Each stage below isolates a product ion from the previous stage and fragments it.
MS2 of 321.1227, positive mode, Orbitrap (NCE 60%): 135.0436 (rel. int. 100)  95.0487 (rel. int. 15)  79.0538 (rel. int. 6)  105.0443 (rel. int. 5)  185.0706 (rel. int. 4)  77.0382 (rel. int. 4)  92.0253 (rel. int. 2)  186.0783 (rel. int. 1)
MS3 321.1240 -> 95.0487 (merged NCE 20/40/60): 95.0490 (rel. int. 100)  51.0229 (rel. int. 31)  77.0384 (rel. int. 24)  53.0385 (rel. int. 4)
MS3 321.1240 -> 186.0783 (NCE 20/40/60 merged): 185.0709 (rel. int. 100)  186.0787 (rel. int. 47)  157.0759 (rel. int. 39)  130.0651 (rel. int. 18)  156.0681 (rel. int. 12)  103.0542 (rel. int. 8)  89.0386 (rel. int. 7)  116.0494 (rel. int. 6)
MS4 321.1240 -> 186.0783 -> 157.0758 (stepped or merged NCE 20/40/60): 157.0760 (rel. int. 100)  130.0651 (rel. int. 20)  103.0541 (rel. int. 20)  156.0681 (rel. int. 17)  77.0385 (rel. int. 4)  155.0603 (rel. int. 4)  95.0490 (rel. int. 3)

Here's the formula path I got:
C19H17N2O3+ -(C13H10N2O2)-> C6H7O+
C19H17N2O3+ -(C8H7O2)-> C11H10N2O+ -(CHO)-> C10H9N2+
Adduct: [M+H]+
Formula: C19H16N2O3
Class: Organoheterocyclic compounds > Isoquinolines and derivatives > Isoquinolones and derivatives
Smiles: c1cccc(C(=O)N2CCn3c2cc2ccccc2c3=O)c1OC
